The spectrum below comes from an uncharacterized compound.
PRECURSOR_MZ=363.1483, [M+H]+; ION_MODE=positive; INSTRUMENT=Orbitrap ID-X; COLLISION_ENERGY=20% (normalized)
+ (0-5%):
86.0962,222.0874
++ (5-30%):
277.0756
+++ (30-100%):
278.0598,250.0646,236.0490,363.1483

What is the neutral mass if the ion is [M+H]+? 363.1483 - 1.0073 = 362.1410 Da.
Mass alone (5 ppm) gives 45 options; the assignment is C17H22N4O3S, error -0.7 ppm, RDBE 9.
With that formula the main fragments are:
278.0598 C12H12N3O3S+, loss of C5H11N
277.0756 C12H13N4O2S+, loss of C5H10O
250.0646 C11H12N3O2S+, loss of C6H11NO
236.0490 C10H10N3O2S+, loss of C7H13NO
86.0962 C5H12N+, loss of C12H11N3O3S
Answer: C17H22N4O3S, Cc1cnc2c(c1SCC(=O)NC1CCCC1)c(=O)n(C)c(=O)n2C
